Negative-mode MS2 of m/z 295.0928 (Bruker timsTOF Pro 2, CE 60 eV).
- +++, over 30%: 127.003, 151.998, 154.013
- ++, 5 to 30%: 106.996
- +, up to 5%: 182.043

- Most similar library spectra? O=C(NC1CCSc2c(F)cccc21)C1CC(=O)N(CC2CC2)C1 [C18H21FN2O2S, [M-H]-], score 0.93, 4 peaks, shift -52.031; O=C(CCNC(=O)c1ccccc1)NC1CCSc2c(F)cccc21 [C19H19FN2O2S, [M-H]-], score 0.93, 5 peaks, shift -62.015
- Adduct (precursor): [M-H]-
- Best-fit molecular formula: C14H17FN2O2S
- Write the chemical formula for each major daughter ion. 154.013 C7H5FNS-, 151.998 C7H3FNS-, 127.003 C6H4FS-
- functional_groups: amide, thioether, benzene ring, aryl fluoride
- Suggested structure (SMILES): CC(=O)NCCC(=O)NC1CCSc2c(F)cccc21
